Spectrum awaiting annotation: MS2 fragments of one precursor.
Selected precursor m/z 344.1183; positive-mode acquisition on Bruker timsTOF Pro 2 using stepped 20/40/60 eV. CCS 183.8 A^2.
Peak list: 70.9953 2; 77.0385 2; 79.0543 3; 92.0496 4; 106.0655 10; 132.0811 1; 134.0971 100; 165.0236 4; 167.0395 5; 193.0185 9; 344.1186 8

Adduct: [M+H]+
Formula: C16H17N5O2S
Smiles: Cc1cccc(CCCOC(=O)c2sc(-c3nnc[nH]3)nc2C)n1
